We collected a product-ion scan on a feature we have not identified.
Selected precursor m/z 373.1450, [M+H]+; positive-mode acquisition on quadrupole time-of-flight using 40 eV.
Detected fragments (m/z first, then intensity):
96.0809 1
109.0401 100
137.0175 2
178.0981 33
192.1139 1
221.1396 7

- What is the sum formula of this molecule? C17H20N6O2S
- Which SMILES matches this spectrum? Cn1cc(C(=O)NC2CCN(Cc3nc(-c4ccsc4)no3)CC2)cn1
